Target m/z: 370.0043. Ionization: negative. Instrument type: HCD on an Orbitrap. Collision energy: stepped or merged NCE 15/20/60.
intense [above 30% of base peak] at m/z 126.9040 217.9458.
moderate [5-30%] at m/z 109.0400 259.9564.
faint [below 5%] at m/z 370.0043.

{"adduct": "[M-H]-", "formula": "C13H14IN3O2", "name": "N-(4-iodophenyl)-2-(3-methyl-6-oxo-4,5-dihydro-1H-pyridazin-5-yl)acetamide", "smiles": "CC1=NNC(=O)C(CC(=O)Nc2ccc(I)cc2)C1"}
